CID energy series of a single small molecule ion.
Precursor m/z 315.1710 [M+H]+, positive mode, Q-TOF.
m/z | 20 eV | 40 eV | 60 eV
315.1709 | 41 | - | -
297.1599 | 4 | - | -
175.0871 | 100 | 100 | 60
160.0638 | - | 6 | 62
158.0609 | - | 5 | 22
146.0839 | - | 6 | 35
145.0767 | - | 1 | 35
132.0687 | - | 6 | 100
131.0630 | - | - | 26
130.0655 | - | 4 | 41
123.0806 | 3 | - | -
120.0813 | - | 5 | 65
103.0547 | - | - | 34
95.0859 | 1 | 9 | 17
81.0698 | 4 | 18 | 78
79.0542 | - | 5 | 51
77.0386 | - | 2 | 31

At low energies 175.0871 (C10H11N2O+) dominates the spectrum; 132.0687 (C8H8N2+) does so at high energies.
fragments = 175.0871 C10H11N2O+; 160.0638 C9H8N2O+; 158.0609 C10H8NO+; 146.0839 C9H10N2+; 145.0767 C9H9N2+; 132.0687 C8H8N2+; 130.0655 C9H8N+; 120.0813 C8H10N+
formula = C18H22N2O3
smiles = Cc1ccc(-c2ncco2)cc1NC1CCC(CC(=O)O)CC1
name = 2-(4-{[2-methyl-5-(1,3-oxazol-2-yl)phenyl]amino}cyclohexyl)acetic acid
